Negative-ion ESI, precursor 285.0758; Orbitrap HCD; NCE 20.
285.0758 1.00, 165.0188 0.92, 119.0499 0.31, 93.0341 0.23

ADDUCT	[M-H]-
FORMULA	C16H14O5
FRAGMENTS	165.0188 C8H5O4-, 119.0499 C8H7O-, 93.0341 C6H5O-
NAME	Sakuranetin
SMILES	COc1cc(O)c2c(c1)OC(c1ccc(O)cc1)CC2=O
